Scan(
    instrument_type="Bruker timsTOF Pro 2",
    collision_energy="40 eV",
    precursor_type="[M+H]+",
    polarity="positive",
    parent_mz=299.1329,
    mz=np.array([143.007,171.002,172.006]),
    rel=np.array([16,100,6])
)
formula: C15H20ClFN2O
groups: amide, secondary amine, benzene ring, piperidine, aryl fluoride, aryl chloride
smiles: CNCC1CCN(C(=O)c2cc(C)c(F)cc2Cl)CC1
name: {[1-(2-chloro-4-fluoro-5-methylbenzoyl)piperidin-4-yl]methyl}(methyl)amine
